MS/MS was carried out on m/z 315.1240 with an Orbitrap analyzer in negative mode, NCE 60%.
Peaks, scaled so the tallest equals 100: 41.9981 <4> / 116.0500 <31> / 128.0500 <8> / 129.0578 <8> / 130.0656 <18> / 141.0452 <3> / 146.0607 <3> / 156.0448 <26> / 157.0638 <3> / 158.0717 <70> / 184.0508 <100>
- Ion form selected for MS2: [M-H]-
- Mass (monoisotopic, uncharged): 316.1324
- Precursor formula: C19H15N4O-
- Write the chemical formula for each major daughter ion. 184.0508 C10H6N3O-; 158.0717 C9H8N3-; 156.0448 C10H6NO-; 130.0656 C9H8N-; 129.0578 C9H7N-; 128.0500 C9H6N-; 116.0500 C8H6N-; 41.9981 CNO-
- What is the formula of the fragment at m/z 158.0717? C9H8N3-
- what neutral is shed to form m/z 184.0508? C9H9N
- Which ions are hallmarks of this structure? 41.9981 = cyanate
- Which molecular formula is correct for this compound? C19H16N4O
- RDBE: 14
- What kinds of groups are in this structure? amide, benzene ring, indole, pyrazole
- Structure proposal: O=C(Cn1ccc2ccccc21)Nc1ccc(-c2ccn[nH]2)cc1
